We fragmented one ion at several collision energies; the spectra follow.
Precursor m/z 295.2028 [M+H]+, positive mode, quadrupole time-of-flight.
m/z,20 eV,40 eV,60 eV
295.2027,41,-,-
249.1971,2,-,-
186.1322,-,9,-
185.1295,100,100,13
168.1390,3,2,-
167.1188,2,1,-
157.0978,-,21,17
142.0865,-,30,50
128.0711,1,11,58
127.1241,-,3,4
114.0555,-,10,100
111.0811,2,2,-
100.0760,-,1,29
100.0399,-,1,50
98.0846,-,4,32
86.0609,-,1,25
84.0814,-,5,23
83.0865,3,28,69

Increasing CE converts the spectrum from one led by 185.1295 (C9H17N2O2+) to one led by 114.0555 (C5H8NO2+).
What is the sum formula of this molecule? C16H26N2O3. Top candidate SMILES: O=C1OCCC1N1CCCN(C(=O)CC2CCCC2)CC1. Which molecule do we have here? 3-[4-(2-cyclopentylacetyl)-1,4-diazepan-1-yl]oxolan-2-one.
